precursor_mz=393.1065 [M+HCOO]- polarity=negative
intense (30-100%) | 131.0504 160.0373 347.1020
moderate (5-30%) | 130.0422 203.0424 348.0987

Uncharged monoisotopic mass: 348.1086. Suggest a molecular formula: C18H15F3N2O2. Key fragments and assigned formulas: 347.1020 C18H14F3N2O2-, 160.0373 C7H5F3N-, 131.0504 C9H7O-, 130.0422 C9H6O-. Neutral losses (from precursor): CH2O2 (formic acid from the adduct) to 347.1020. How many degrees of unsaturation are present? 11. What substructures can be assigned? amide; benzene ring; pyridine; furan; trifluoromethyl. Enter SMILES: Cc1nc(C(F)(F)F)ccc1C(=O)NCCc1cc2ccccc2o1. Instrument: Bruker timsTOF Pro 2. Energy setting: 20/40/60 eV combined. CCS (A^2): 191.8.
